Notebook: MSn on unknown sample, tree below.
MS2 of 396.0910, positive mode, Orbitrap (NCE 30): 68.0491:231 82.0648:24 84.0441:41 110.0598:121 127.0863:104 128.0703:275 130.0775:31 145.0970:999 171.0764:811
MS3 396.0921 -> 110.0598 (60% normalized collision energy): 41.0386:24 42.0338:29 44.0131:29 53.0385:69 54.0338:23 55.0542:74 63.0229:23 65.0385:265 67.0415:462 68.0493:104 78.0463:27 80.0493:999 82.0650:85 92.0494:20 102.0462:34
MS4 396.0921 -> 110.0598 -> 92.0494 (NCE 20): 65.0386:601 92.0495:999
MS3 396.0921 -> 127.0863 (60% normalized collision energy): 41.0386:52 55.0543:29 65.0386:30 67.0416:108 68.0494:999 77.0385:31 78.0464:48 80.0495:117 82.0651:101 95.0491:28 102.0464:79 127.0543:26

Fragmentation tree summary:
C17H23BrN3O3+ -(C11H15BrN2O2)-> C6H8NO+ -(H2O)-> C6H6N+
C17H23BrN3O3+ -(C11H12BrNO2)-> C6H11N2O+
Which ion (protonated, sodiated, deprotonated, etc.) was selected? [M+H]+
What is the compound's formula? C17H22BrN3O3
Candidate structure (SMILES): NC(=O)CC1CN(C(=O)NCC2(c3cccc(Br)c3)CC2)CC1O
